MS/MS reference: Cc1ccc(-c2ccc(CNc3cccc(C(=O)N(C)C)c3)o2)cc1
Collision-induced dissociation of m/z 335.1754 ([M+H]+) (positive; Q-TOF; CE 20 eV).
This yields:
strong (>30%): 171.082
medium (5-30%): 177.103 335.177
weak (<5%): 290.118
CCS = 179.7
